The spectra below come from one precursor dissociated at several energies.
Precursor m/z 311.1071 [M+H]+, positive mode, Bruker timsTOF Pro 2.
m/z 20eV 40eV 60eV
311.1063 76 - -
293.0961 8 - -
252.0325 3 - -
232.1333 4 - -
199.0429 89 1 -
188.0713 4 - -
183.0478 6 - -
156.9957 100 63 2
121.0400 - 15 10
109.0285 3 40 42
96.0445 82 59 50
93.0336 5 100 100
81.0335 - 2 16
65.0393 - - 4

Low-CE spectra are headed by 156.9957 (C6H5O3S+); high-CE spectra are headed by 93.0336 (C6H5O+).
- Which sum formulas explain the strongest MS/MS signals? 199.0429 C9H11O3S+; 156.9957 C6H5O3S+; 96.0445 C5H6NO+; 93.0336 C6H5O+; 81.0335 C5H5O+
- Suggest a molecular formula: C14H18N2O4S
- Tentative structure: Cc1cnc(CNS(=O)(=O)c2ccc(OC(C)C)cc2)o1
